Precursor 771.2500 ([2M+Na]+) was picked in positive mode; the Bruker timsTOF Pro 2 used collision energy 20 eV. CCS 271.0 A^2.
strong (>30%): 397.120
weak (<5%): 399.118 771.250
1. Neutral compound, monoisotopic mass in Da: 374.1300
2. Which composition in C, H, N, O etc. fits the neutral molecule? C19H22N2O4S
3. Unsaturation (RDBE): 10
